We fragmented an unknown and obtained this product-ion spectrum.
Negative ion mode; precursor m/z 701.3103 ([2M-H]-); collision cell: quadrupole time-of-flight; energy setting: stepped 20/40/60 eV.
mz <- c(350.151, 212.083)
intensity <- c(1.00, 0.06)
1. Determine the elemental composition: C20H21N3O3
2. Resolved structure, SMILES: Cc1nc(-c2ccccc2)ncc1C(=O)NC1C2CCC(C2)C1C(=O)O
